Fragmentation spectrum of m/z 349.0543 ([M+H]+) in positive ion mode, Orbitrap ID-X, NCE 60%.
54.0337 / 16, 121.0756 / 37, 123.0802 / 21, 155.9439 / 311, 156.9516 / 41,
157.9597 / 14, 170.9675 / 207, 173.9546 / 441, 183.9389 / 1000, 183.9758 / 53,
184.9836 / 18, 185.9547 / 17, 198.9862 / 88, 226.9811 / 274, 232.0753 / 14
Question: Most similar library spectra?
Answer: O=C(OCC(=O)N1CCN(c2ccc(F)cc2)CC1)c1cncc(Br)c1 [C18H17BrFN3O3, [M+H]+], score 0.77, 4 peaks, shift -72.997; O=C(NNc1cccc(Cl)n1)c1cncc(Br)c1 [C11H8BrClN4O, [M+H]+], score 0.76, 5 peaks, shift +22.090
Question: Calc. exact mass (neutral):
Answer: 348.0473
Question: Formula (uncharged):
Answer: C16H17BrN2O2
Question: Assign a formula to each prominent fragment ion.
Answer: 226.9811 C8H8BrN2O+, 198.9862 C7H8BrN2+, 183.9389 C6H3BrNO+, 156.9516 C5H4BrN+, 155.9439 C5H3BrN+, 121.0756 C7H9N2+
Question: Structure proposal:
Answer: Cc1ccc(OCCNC(=O)c2cncc(Br)c2)cc1C
